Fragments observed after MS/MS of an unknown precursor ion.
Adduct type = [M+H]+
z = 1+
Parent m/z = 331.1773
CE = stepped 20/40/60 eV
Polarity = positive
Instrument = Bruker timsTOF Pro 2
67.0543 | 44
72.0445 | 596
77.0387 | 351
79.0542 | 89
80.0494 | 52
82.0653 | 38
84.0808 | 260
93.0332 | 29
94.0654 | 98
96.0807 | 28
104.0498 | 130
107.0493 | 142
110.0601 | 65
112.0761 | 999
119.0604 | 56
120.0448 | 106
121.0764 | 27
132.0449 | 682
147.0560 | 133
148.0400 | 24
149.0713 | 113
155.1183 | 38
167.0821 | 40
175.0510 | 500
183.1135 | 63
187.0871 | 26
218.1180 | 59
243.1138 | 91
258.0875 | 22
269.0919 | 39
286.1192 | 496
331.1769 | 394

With [M+H]+ as the ion type, we get M = 331.1773 - 1.0073 = 330.1700.
With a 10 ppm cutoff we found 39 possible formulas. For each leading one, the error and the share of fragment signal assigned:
C10H22N10OS +0.4 ppm, 97%
C17H22N4O3 +2.5 ppm, 99%
C11H23N8O2P +5.6 ppm, 90%
The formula C17H22N4O3 best accounts for the observed fragments, at +2.5 ppm and RDBE 9.
Consistent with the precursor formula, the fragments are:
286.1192 C15H16N3O3+, loss of dimethylamine or ethylamine (C2H7N)
175.0510 C9H7N2O2+, loss of C8H16N2O
132.0449 C8H6NO+, loss of C9H17N3O2
112.0761 C6H10NO+, loss of C11H13N3O2
72.0445 C3H6NO+, loss of C14H17N3O2
Fragmentation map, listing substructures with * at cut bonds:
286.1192 *C(=O)N1CCC(c2nc(COc3ccccc3)no2)CC1
175.0510 *c1nc(COc2ccccc2)no1
112.0761 *C(=O)N1CCC(*)CC1
72.0445 *C(=O)N(C)C
So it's CN(C)C(=O)N1CCC(c2nc(COc3ccccc3)no2)CC1, which fits C17H22N4O3.
A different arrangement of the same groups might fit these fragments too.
